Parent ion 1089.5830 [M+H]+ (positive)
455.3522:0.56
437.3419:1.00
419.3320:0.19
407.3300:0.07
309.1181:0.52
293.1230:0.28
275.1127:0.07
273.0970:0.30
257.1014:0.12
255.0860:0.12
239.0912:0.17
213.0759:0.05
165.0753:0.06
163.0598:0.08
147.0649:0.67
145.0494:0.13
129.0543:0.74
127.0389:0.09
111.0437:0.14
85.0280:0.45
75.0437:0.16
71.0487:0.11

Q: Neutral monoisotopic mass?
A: 1088.5767
Q: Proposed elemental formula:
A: C54H88O22
Q: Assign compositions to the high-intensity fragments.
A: 147.0649 C6H11O4+; 129.0543 C6H9O3+; 85.0280 C4H5O2+
Q: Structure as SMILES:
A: CC1OC(OC2C(OC3CCC4(C)C(CCC5(C)C4C=CC46OCC7(CCC(C)(C)CC74)C(OC4OC(C)C(O)C(O)C4O)CC56C)C3(C)CO)OC(CO)C(O)C2OC2OC(CO)C(O)C(O)C2O)C(O)C(O)C1O
Q: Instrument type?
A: Orbitrap ID-X
Q: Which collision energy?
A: 20% (normalized)
